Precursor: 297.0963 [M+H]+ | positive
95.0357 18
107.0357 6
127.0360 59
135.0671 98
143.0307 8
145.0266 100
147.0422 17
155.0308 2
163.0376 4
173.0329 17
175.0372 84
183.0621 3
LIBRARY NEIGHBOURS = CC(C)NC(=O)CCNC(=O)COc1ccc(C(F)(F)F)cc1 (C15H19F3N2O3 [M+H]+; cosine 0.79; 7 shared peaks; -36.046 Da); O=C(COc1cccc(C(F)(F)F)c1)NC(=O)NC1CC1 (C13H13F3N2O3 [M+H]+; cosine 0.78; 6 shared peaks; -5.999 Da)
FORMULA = C13H11F3N4O
SMILES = N#Cc1ncn(CCCOc2cccc(C(F)(F)F)c2)n1
INSTRUMENT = Bruker timsTOF Pro 2
COLLISION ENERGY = 40 eV
CCS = 161.3
